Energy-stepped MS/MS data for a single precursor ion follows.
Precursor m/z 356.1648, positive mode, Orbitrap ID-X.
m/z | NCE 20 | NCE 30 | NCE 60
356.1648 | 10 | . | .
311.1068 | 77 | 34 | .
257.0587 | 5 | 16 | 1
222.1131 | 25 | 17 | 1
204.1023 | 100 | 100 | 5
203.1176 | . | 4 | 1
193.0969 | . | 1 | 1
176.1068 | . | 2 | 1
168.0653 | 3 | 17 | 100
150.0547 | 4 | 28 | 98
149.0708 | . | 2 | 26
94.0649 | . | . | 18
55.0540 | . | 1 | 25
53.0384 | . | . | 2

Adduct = [M+H]+
Formula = C16H25N3O4S
Class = Pyridinecarboxylic acids and derivatives
Name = 1-(cyclopropylmethyl)-N-[2-(dimethylsulfamoyl)ethyl]-4,6-dimethyl-2-oxo-1,2-dihydropyridine-3-carboxamide
Smiles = Cc1cc(C)n(CC2CC2)c(=O)c1C(=O)NCCS(=O)(=O)N(C)C
